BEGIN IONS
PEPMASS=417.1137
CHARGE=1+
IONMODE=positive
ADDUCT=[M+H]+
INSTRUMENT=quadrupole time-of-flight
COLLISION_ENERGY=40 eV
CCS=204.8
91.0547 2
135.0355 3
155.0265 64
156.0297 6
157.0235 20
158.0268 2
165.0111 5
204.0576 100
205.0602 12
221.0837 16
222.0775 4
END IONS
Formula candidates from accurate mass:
C20H18ClFN4O3 (+3.1 ppm), C12H21F5N2O6S (+5.7 ppm), C19H26Cl2N2O2S (-6.7 ppm), C15H21ClN6O4S (+7.4 ppm); 241 CHNOPSFCl formulas within 10 ppm
What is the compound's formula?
C20H18ClFN4O3
Which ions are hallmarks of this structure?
91.0547 = benzyl/tropylium
Structure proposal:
COC(=O)CC(NC(=O)c1nc(C)n(-c2ccc(F)cc2)n1)c1ccc(Cl)cc1
